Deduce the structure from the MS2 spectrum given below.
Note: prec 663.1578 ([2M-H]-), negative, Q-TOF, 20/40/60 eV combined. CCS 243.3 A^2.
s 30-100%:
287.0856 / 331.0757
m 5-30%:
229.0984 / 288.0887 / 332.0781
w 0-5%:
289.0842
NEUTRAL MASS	332.0831
PRECURSOR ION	C32H31N4O8S2-
FORMULA	C16H16N2O4S
SMILES	O=C(O)c1csc(-c2cccc(CNC(=O)C3CCCO3)c2)n1
